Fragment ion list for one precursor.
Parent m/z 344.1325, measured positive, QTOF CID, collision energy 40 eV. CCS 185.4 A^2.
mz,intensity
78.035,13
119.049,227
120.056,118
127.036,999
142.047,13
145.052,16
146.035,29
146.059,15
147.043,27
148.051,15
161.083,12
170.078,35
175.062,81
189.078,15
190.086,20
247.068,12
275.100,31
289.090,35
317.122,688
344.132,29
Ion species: [M+H]+
Q: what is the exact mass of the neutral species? 343.1245
Which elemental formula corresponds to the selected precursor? C17H16F2N5O+
MS2 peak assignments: 275.100 C15H13F2N2O+; 175.062 C8H7N4O+; 170.078 C9H10F2N+; 127.036 C7H5F2+
Write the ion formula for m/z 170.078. C9H10F2N+
Loss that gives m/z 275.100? C2H3N3
Determine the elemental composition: C17H15F2N5O
Number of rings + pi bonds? 12
Enter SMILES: CCN(Cc1c(F)cccc1F)C(=O)c1ccnc(-n2cncn2)c1
What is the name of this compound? N-[(2,6-difluorophenyl)methyl]-N-ethyl-2-(1H-1,2,4-triazol-1-yl)pyridine-4-carboxamide
